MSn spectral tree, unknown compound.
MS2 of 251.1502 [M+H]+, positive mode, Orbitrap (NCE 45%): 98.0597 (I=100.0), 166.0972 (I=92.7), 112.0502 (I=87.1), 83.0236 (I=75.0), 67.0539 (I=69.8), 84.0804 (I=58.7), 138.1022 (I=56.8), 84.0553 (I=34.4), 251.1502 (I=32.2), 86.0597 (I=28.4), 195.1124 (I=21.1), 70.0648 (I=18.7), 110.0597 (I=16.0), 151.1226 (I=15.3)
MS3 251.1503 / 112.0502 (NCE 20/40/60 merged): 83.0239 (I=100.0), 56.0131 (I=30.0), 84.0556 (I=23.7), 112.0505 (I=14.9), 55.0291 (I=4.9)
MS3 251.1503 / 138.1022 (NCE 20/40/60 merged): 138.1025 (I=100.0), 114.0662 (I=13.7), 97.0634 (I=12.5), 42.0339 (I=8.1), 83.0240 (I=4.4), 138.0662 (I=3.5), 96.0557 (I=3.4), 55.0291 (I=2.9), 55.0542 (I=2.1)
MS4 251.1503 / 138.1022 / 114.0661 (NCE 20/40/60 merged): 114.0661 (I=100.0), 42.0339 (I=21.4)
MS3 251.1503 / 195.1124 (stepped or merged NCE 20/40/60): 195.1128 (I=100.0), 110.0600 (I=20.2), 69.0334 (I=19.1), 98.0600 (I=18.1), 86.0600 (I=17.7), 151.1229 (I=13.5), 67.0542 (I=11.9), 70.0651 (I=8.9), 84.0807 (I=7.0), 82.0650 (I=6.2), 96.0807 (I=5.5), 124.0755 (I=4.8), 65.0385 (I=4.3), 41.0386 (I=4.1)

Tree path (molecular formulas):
C12H19N4O2+, minus C8H13NO gives C4H6N3O+
C12H19N4O2+, minus C5H7NO2 gives C7H12N3+
C12H19N4O2+, minus C2H4N2 gives C10H15N2O2+
formula: C12H18N4O2
smiles: Cc1nnc(N2CCCC(N3CCCC3=O)C2)o1
